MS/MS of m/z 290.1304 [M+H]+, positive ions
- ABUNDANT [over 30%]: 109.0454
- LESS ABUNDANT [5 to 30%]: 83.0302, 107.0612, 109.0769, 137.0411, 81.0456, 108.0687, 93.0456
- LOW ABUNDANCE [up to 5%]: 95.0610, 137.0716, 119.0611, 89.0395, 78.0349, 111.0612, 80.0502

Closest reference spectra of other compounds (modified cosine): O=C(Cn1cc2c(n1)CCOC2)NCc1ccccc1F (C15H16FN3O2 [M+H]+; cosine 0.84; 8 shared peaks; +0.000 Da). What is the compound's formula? C15H16FN3O2. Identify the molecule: 3-fluoro-N-[3-(1H-imidazol-2-yl)oxolan-3-yl]-2-methylbenzamide. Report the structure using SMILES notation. Cc1c(F)cccc1C(=O)NC1(c2ncc[nH]2)CCOC1. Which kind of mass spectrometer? Bruker timsTOF Pro 2. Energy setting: 60 eV. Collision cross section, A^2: 166.0.
